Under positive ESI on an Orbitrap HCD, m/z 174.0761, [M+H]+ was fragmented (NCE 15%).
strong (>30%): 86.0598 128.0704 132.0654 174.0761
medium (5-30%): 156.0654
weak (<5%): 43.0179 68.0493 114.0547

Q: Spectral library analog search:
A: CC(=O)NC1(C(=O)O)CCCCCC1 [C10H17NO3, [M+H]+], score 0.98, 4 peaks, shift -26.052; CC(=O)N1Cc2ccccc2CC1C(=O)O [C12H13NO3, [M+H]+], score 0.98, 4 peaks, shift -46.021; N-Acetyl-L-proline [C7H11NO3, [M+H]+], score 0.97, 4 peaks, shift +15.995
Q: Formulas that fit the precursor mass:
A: C7H11NO4 (+0.1 ppm)
Q: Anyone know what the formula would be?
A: C7H11NO4
Q: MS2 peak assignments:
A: 132.0654 C5H10NO3+, 128.0704 C6H10NO2+, 86.0598 C4H8NO+
Q: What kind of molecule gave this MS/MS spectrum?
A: Organic acids and derivatives > Carboxylic acids and derivatives > Amino acids, peptides, and analogues
Q: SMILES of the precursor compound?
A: CC(=O)N1CC(O)CC1C(=O)O
